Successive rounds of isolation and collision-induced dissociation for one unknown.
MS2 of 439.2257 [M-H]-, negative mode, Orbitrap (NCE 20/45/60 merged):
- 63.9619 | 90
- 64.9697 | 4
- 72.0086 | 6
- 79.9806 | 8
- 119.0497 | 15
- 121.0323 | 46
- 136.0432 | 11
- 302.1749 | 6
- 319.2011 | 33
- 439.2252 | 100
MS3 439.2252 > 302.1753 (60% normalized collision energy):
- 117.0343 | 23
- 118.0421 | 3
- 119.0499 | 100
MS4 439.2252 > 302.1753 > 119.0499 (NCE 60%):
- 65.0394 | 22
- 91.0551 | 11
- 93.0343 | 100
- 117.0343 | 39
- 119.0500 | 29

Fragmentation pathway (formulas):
C22H35N2O5S- -(C4H11NO2S)-> C18H24NO3- -(C10H17NO2)-> C8H7O-
formula: C22H36N2O5S
name: tirofiban
smiles: CCCCS(=O)(=O)NC(Cc1ccc(OCCCCC2CCNCC2)cc1)C(=O)O
